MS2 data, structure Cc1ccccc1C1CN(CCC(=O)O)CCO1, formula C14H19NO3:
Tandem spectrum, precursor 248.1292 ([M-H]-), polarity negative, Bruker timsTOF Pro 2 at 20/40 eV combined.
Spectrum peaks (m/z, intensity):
+ [up to 5%] at m/z 174.092 [C11H12NO-].
++ [5 to 30%] at m/z 119.050 [C8H7O-].
+++ [over 30%] at m/z 91.055 [C7H7-]; 121.065 [C8H9O-]; 248.128 [C14H18NO3-].
CCS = 164.8
